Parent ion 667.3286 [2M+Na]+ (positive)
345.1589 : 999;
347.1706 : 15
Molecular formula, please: C17H23FN2O3. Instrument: Bruker timsTOF Pro 2. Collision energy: 40 eV. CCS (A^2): 259.0.
